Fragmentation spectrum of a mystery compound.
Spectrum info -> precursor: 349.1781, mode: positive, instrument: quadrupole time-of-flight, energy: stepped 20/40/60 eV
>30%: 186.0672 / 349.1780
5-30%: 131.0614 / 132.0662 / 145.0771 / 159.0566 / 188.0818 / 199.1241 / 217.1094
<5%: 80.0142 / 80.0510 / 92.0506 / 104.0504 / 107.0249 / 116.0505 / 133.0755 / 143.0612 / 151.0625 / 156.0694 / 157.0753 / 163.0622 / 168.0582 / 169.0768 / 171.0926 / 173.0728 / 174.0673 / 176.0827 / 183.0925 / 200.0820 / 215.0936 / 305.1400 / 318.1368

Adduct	[M+H]+
Neutral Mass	348.1699
Precursor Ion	C19H21N6O+
Fragments	318.1368 C18H16N5O+, 217.1094 C11H13N4O+, 199.1241 C13H15N2+, 188.0818 C10H10N3O+, 186.0672 C10H8N3O+, 171.0926 C11H11N2+, 145.0771 C9H9N2+, 131.0614 C8H7N2+
Formula	C19H20N6O
Rdbe	13
Groups	aniline nitrogen, benzene ring, piperidine, imidazole, pyrimidine
Smiles	Cc1noc2ncnc(N3CCC(Cc4nc5ccccc5[nH]4)CC3)c12
